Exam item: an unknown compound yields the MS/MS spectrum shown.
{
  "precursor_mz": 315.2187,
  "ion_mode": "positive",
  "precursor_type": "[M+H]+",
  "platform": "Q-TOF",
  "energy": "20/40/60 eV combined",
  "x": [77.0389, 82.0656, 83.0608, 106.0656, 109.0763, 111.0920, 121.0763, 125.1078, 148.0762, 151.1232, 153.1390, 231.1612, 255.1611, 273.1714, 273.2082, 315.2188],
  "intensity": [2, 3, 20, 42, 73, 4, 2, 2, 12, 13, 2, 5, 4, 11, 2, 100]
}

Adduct [M+H]+ -> M = 315.2187 - 1.0073 = 314.2114 Da
Mass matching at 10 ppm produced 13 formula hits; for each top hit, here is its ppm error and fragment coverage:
C15H27FN4O2 -1.2 ppm, 83%
C18H26N4O +2.4 ppm, 100%
C16H31N2O2P -2.8 ppm, 83%
C11H23FN10 +7.3 ppm, 89%
C15H30N4OS -8.3 ppm, 83%
Highest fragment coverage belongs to C18H26N4O, which deviates by +2.4 ppm and has RDBE 8.
Interpretation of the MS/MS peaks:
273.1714 C15H21N4O+, loss of propene (C3H6)
231.1612 C13H19N4+, loss of C5H8O
151.1232 C9H15N2+, loss of C9H12N2O
148.0762 C9H10NO+, loss of C9H17N3
109.0763 C6H9N2+, loss of C12H18N2O
106.0656 C7H8N+, loss of C11H19N3O
83.0608 C4H7N2+, loss of C14H20N2O
Pieces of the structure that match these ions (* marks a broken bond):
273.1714 *n1ncc(C(C)NCc2ccc(NC(C)=O)cc2)c1C
231.1612 *Nc1ccc(CNC(C)c2cnn(*)c2C)cc1
151.1232 *C(C)c1cnn(C(C)C)c1C
148.0762 *Cc1ccc(NC(C)=O)cc1
Final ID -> CC(=O)Nc1ccc(CNC(C)c2cnn(C(C)C)c2C)cc1 | C18H26N4O
